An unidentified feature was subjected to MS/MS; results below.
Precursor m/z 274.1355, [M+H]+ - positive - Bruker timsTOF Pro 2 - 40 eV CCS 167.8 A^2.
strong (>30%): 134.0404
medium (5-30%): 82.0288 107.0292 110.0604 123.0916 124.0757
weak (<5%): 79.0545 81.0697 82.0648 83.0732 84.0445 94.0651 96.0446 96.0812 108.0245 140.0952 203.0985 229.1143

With [M+H]+ as the ion type, we get M = 274.1355 - 1.0073 = 273.1282.
A 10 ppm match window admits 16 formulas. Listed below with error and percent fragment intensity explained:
C15H16FN3O +1.8 ppm, 100%
C7H20FN5O3S +4.2 ppm, 63%
C8H13F2N9 +7.4 ppm, 96%
C10H19N5O2S +8.3 ppm, 92%
m/z 229.1143 unexplained by C8H13F2N9; explained by C15H16FN3O as C14H14FN2+.
Fragment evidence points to C15H16FN3O; deviation +1.8 ppm, 9 rings plus double bonds.
Main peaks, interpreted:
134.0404 C8H5FN+, loss of C7H12N2O
124.0757 C7H10NO+, loss of C8H7FN2
123.0916 C7H11N2+, loss of C8H6FNO
110.0604 C6H8NO+, loss of C9H9FN2
107.0292 C7H4F+, loss of C8H13N3O
Substructure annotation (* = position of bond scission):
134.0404 *Cc1ccc(C#N)c(F)c1
124.0757 *CCCC1C(=O)NCC1*
110.0604 *CCC1C(=O)NCC1*
107.0292 *Cc1ccc(*)c(F)c1
Compound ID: 4-{[(4aR,7aS)-5-oxo-octahydro-1H-pyrrolo[3,4-b]pyridin-1-yl]methyl}-2-fluorobenzonitrile; molecular formula C15H16FN3O; SMILES N#Cc1ccc(CN2CCCC3C(=O)NCC32)cc1F
